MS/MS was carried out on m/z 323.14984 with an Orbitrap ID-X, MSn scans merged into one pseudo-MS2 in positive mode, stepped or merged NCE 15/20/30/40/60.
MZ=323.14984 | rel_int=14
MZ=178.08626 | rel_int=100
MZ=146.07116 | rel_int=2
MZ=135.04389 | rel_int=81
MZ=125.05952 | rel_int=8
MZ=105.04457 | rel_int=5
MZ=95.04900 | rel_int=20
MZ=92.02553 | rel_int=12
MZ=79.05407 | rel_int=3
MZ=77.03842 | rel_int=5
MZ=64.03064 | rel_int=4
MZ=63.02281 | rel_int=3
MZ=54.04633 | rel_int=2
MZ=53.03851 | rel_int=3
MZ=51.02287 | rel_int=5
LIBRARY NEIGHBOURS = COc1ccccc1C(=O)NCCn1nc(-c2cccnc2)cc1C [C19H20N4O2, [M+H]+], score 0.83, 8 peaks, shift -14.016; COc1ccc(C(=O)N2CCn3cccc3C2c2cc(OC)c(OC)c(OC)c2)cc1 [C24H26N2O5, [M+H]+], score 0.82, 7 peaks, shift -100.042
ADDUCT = [M+H]+
NEUTRAL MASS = 322.1430
FORMULA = C18H18N4O2
DIAGNOSTIC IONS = 135.04389 = methylenedioxybenzyl or methoxybenzoyl, 77.03842 = phenyl
GROUPS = amide, methoxy, benzene ring, pyridine, imidazole
SMILES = c1cc(C(=O)NCCn2ccnc2-c2cccnc2)ccc1OC
